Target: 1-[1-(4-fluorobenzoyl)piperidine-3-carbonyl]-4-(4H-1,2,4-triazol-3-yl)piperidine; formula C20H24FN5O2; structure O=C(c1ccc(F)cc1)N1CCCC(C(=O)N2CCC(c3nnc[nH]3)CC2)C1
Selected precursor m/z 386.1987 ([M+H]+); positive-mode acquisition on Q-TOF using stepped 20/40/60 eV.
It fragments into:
mz = np.array([95.030, 123.025, 151.099, 153.114, 206.098, 234.093, 386.199])
intensity = np.array([17, 100, 3, 14, 11, 21, 68])
